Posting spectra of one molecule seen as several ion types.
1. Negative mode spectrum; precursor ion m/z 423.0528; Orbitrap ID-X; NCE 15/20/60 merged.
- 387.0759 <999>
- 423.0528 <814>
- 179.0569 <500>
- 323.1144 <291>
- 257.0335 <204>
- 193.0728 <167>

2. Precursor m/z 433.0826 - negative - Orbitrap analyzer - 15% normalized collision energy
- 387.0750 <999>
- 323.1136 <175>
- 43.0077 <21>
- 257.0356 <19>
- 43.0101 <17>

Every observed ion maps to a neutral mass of 388.0834 from 423.0528 as [M+Cl]-, 388.0844 from 433.0826 as [M+HCOO]-.
1. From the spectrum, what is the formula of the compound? C17H16N4O5S
2. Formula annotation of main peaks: from the [M+HCOO]- precursor, 387.0750 C17H15N4O5S-
3. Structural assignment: Cn1c(=O)c2c(nc(S(C)(=O)=O)n2C)n(CC#Cc2cccc(O)c2)c1=O
